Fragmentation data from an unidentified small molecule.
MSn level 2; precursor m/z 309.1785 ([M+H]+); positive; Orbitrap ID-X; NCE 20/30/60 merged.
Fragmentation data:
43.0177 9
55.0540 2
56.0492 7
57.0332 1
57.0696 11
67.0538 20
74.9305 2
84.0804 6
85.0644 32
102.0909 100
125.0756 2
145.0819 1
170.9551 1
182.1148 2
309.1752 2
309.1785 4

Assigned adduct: [M+H]+. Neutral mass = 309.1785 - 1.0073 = 308.1712 Da.
formula_candidates=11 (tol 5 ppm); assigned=C14H23F3N2O2; error=+0.2 ppm; rdbe=3
Key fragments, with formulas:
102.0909 C5H12NO+, loss of C9H12F3NO
85.0644 C5H9O+, loss of C9H15F3N2O
84.0804 C5H10N+, loss of C9H14F3NO2
67.0538 C5H7+, loss of C9H17F3N2O2
57.0696 C4H9+, loss of C10H15F3N2O2; butyl cation
56.0492 C3H6N+, loss of C11H18F3NO2
43.0177 C2H3O+, loss of C12H21F3N2O
Assign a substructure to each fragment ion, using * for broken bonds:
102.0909 *NCC1CCCO1
85.0644 *CC1CCCO1
Candidate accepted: C(NC(=O)NCC1CCCO1)C1CCCC(C(F)(F)F)C1, C14H23F3N2O2.
